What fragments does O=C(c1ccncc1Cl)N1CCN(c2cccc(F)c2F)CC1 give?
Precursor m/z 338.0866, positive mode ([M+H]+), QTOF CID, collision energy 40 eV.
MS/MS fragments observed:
mz:
78.035 113.003 114.011 119.061 128.027 140.031 155.038 168.063 169.059 183.033 183.074 195.074 196.081 197.089 225.084 338.088
relative abundance:
39 56 1000 80 40 115 41 116 44 97 55 37 104 125 75 66
Collision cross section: 182.5
